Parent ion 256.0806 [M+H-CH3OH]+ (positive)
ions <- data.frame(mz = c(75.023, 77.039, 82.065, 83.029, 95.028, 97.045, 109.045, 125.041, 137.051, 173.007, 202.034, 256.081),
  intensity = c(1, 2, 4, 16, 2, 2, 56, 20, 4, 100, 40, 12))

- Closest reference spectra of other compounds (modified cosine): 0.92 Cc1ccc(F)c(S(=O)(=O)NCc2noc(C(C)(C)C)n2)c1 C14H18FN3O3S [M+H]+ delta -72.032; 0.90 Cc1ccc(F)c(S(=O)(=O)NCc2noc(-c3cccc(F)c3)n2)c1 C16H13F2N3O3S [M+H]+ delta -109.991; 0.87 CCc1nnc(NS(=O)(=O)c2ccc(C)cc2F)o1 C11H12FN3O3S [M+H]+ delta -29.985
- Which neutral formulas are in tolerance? C13H18FNO3S (+1.4 ppm), C13H13N5O3 (-8.0 ppm), C12H21Cl2F2N (-8.3 ppm); 29 CHNOPSFCl formulas within 10 ppm
- Top-ranked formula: C13H18FNO3S
- Assigned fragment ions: 202.034 C8H9FNO2S+, 173.007 C7H6FO2S+, 137.051 C4H11NO2S+, 109.045 C7H6F+, 82.065 C5H8N+
- Class-specific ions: 109.045 = fluorobenzyl
- Unsaturation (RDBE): 5
- Compound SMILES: COC1CCN(S(=O)(=O)c2ccc(C)cc2F)CC1
- Can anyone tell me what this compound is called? 1-(2-fluoro-4-methylbenzenesulfonyl)-4-methoxypiperidine
- Which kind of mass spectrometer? Bruker timsTOF Pro 2
- Energy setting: 20/40/60 eV combined
- CCS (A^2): 148.7
